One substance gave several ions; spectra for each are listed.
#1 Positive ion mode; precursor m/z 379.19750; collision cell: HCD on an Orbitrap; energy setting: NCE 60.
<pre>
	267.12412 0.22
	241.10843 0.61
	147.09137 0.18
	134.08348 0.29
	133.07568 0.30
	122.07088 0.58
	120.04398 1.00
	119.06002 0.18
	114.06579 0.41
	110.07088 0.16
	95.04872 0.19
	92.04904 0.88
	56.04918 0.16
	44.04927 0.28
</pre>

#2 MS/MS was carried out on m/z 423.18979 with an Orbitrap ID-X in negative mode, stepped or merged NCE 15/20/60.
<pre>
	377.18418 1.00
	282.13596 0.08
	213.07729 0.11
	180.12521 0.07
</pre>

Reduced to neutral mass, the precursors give 378.1902 from 379.19750 as [M+H]+; 378.1916 from 423.18979 as [M+HCOO]-.
Formula	C19H22N8O
Fragments	from the [M+H]+ precursor, 241.10843 C13H13N4O+; 133.07568 C8H9N2+; 122.07088 C6H8N3+; 120.04398 C7H6NO+; 92.04904 C6H6N+
Smiles	Cc1nc(CN2CCN(c3ccc(C(=O)Nc4ccccc4)nn3)CC2)n[nH]1
